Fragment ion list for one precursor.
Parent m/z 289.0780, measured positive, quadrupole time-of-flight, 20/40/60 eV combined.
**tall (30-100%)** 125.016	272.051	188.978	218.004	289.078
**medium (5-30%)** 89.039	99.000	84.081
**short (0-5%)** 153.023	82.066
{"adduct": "[M+H]+", "formula": "C12H17ClN2O2S", "smiles": "Cc1cc(Cl)ccc1S(=O)(=O)N1CCCC1CN"}
